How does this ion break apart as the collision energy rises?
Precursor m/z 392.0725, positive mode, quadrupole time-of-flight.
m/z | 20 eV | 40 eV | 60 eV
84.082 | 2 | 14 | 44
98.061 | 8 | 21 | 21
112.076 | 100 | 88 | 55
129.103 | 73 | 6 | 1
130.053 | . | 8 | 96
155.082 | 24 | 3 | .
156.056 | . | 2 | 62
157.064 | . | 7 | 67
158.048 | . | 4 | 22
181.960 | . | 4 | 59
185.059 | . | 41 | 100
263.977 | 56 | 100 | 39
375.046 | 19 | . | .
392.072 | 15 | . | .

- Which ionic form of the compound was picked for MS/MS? [M+H]+
- What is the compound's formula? C16H18BrN5O2
- Structure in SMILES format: n1cc(NC(=O)N(C)C2CC(C(N)=O)C2)cn1-c1ccccc1Br
